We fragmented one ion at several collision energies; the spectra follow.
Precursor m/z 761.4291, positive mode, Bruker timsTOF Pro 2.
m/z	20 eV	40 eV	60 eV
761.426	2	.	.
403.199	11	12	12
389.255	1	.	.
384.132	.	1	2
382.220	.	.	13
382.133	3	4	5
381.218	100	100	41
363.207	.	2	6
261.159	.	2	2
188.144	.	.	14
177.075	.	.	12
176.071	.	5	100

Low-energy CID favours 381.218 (C23H29N2O3+), whereas high-energy CID favours 176.071 (C10H10NO2+).
Adduct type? [2M+H]+. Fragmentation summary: 381.218 C23H29N2O3+, 188.144 C13H18N+, 176.071 C10H10NO2+. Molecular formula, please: C23H28N2O3. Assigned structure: C1(CO)(Cc2ccccc2)CCCN(C(=O)c2ccc(CNC(C)=O)cc2)C1.
